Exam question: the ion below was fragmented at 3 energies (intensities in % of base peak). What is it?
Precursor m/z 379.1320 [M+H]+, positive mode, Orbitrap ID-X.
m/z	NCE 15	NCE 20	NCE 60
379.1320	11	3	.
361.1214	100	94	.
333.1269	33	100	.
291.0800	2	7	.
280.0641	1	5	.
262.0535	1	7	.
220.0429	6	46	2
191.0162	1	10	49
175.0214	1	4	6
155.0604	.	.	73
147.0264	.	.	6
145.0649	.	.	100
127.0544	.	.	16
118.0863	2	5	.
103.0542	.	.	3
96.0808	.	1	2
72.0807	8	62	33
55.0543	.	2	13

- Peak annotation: 361.1214 C18H21N2O4S+; 333.1269 C17H21N2O3S+; 220.0429 C11H10NO2S+; 191.0162 C10H7O2S+; 127.0544 C10H7+; 72.0807 C4H10N+; 55.0543 C4H7+
- Elemental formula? C18H22N2O5S
- Elucidated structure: CC(C)(CNC(=O)CCNS(=O)(=O)c1ccc2ccccc2c1)C(=O)O
